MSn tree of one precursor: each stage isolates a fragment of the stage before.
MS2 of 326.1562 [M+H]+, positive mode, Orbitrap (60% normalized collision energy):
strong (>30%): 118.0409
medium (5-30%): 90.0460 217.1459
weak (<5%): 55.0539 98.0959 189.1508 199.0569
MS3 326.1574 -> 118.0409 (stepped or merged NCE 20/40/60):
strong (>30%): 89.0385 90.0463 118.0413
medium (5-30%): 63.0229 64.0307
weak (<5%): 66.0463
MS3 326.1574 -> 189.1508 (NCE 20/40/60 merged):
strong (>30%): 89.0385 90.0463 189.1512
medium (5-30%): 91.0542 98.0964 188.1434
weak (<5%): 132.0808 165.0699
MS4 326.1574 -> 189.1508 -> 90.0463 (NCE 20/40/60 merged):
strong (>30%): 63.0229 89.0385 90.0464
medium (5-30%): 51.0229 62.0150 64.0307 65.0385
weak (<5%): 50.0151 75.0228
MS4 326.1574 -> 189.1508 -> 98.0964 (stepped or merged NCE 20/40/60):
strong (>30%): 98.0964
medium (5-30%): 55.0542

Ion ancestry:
C20H24NOS+ -(C12H18NS)-> C8H6O+
C20H24NOS+ -(C7H5OS)-> C13H19N+ -(C6H13N)-> C7H6+
C20H24NOS+ -(C7H5OS)-> C13H19N+ -(C7H7)-> C6H12N+
Proposed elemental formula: C20H23NOS
Which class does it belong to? Benzoic acids and derivatives
Structure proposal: O=C(c1ccc(CSc2ccccc2)cc1)N1CCCCCC1
